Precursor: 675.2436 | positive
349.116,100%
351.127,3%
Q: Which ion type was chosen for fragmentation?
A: [2M+Na]+
Q: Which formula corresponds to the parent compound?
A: C18H18N2O4
Q: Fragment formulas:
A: 349.116 C18H18N2NaO4+
Q: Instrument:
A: Bruker timsTOF Pro 2
Q: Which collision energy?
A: stepped 20/40/60 eV
Q: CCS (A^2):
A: 244.2
